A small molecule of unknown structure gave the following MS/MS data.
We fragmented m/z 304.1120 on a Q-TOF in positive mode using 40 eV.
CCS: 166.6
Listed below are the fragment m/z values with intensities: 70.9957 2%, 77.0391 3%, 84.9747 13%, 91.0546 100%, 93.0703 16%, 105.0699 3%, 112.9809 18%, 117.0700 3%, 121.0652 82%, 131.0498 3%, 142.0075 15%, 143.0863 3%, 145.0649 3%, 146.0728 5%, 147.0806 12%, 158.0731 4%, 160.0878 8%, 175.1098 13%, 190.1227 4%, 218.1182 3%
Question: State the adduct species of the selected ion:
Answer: [M+H]+
Question: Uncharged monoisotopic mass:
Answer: 303.1041
Question: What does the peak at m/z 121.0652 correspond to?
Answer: C8H9O+
Question: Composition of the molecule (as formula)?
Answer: C15H17N3O2S
Question: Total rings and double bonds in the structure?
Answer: 9
Question: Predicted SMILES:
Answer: C1CC(Cc2ccccc2OC)N(C(=O)c2csnn2)C1
